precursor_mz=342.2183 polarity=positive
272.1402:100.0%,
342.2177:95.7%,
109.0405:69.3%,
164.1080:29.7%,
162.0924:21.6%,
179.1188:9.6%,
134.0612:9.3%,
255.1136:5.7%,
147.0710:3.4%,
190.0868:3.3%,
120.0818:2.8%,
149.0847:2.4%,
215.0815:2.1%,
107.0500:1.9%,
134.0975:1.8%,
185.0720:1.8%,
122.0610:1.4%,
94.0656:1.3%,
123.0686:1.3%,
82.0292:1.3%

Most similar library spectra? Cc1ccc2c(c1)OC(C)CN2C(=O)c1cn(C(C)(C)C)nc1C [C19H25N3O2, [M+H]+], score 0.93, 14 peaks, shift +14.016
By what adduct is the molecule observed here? [M+H]+
Monoisotopic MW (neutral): 341.2103
What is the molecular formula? C20H27N3O2
Propose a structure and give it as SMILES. CCC(CC)n1ncc(C(=O)N2CC(C)Oc3cc(C)ccc32)c1C
MS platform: Bruker timsTOF Pro 2
Collision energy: stepped 20/40/60 eV
Collision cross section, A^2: 185.4
